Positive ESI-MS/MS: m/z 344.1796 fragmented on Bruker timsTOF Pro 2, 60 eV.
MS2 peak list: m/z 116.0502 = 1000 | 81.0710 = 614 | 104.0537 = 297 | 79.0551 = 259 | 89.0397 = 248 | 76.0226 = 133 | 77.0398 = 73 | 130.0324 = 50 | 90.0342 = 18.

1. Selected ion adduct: [M+H]+
2. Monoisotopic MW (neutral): 343.1718
3. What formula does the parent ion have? C19H26N3OS+
4. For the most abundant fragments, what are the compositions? 116.0502 C8H6N+, 104.0537 C4H10NS+, 81.0710 C6H9+
5. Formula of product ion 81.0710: C6H9+
6. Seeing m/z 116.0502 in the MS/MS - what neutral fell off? C11H20N2OS
7. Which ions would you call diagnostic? 77.0398 = phenyl
8. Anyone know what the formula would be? C19H25N3OS
9. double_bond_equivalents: 9
10. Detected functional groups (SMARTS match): amide; secondary amine; nitrile; thioether; benzene ring
11. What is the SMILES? N#Cc1cccc(CNC2CCC(C(=O)N3CCSCC3)CC2)c1
